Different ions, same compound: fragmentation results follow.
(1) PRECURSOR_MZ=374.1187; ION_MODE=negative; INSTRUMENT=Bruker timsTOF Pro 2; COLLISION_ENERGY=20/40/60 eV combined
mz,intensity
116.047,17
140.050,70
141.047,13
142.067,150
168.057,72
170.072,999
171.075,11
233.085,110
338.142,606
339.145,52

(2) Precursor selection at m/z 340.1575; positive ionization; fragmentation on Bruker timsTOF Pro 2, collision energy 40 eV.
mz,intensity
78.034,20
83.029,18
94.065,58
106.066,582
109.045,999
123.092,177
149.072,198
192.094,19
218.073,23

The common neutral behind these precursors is 339.1493 from 374.1187 as [M+Cl]-, 339.1502 from 340.1575 as [M+H]+.
- Which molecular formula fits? C18H18FN5O
- Identify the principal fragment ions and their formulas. from the [M+Cl]- precursor, 338.142 C18H17FN5O-; 170.072 C10H8N3-; 168.057 C10H6N3-; 140.050 C10H6N-
- Can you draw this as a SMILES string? O=C(NCCc1ccccn1)Nc1ccnn1Cc1ccccc1F
